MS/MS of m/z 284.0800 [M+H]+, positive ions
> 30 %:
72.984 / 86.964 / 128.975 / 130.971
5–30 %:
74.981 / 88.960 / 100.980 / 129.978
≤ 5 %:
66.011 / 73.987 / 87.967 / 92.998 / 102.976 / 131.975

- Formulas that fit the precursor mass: C12H14ClN3O3 (+1.3 ppm), C11H14N3O4P (+1.9 ppm), C9H15ClFN3O4 (-2.8 ppm), C10H13N5O3S (-4.2 ppm), C12H14ClF4N (-8.4 ppm); 32 CHNOPSFCl formulas within 10 ppm
- MolecularFormula: C12H14ClN3O3
- Calculated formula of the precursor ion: C12H15ClN3O3+
- Deduced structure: CN1C(=O)NC2CN(C(=O)c3ccoc3Cl)CCC21
- Instrument: Bruker timsTOF Pro 2
- CE: 60 eV
- Collision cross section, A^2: 155.8
